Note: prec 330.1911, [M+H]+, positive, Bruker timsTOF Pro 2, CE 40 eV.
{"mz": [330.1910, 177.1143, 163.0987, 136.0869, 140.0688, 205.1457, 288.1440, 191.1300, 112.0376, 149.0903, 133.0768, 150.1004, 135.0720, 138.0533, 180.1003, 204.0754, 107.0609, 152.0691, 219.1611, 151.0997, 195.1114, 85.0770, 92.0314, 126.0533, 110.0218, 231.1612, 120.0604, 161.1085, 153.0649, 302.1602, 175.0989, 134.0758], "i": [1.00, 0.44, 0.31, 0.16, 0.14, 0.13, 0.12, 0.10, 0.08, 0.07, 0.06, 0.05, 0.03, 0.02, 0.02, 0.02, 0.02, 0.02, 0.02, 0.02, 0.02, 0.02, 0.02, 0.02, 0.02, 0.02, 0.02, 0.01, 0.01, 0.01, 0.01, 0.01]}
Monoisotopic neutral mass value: 329.1827. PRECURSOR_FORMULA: C15H23F3N5+. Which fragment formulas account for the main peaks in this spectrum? 205.1457 C11H17N4+; 177.1143 C9H13N4+; 163.0987 C8H11N4+; 140.0688 C5H9F3N+; 136.0869 C7H10N3+. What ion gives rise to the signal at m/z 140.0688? C5H9F3N+. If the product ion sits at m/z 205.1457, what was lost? C4H6F3N. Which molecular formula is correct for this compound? C15H22F3N5. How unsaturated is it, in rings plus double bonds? 6. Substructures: tertiary amine, pyrimidine, trifluoromethyl. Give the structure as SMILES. CC1CN(CC(F)(F)F)CCN(c2cc(NC3CC3)ncn2)C1.
